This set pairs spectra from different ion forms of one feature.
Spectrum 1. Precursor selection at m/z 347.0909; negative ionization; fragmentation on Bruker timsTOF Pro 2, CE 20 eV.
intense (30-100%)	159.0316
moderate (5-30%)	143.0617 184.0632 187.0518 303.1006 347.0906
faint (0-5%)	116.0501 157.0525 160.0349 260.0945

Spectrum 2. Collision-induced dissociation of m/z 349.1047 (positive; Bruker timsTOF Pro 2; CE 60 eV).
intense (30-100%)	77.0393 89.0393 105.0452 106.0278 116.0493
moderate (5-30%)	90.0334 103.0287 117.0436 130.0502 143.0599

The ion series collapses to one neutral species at 348.0982 from 347.0909 as [M-H]-; 348.0974 from 349.1047 as [M+H]+.
- what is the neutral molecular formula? C17H12N6O3
- Fragment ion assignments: from the [M-H]- precursor, 303.1006 C16H11N6O-; 187.0518 C10H7N2O2-; 159.0316 C7H3N4O-; 143.0617 C9H7N2-
- SMILES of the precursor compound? O=C(O)c1cc(C(=O)Nc2ccc3[nH]nnc3c2)n(-c2ccccc2)n1
